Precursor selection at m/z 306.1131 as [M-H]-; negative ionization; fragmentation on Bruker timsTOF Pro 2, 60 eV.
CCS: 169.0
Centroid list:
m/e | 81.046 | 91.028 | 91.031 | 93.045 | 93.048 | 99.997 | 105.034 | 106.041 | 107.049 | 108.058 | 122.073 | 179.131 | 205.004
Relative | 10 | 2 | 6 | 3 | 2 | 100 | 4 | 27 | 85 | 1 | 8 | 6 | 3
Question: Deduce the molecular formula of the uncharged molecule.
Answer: C14H18ClN5O
Question: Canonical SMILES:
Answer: CCN1CCN(C(=O)c2cc(Cl)c[nH]2)CC1c1ncc[nH]1
